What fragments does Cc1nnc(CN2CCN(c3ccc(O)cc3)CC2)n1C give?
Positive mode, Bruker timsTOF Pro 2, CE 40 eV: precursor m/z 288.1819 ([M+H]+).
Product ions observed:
INTENSE (30-100%):
191.1189 176.0953 148.0764 120.0452
MODERATE (5-30%):
97.0771 70.0668
FAINT (0-5%):
190.1104 189.1037 163.0878 161.0715 136.0760 134.0609 93.0344
